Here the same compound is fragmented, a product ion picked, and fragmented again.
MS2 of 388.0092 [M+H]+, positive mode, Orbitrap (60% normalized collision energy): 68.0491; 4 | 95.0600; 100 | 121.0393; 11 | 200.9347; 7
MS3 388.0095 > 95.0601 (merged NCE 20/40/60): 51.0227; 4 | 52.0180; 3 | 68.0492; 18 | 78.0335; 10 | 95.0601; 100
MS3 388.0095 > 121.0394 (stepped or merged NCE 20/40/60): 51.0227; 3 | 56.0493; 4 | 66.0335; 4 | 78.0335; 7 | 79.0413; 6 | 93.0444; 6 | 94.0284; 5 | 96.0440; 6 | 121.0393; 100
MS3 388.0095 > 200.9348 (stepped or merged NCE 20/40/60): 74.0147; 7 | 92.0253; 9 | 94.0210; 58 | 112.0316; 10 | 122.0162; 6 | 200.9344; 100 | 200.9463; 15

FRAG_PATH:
C17H12BrFN3O2+ -(C12H5BrFNO2)-> C5H7N2+
C17H12BrFN3O2+ -(C11H7BrFNO)-> C6H5N2O+
C17H12BrFN3O2+ -(C10H9N3O)-> C7H3BrFO+
What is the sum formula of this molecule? C17H11BrFN3O2. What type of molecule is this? Organic oxygen compounds > Organooxygen compounds > Carbonyl compounds. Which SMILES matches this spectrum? O=C(Nc1cccnc1)c1cc(C(=O)c2c(F)cccc2Br)c[nH]1. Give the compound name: ERK5-IN-2.
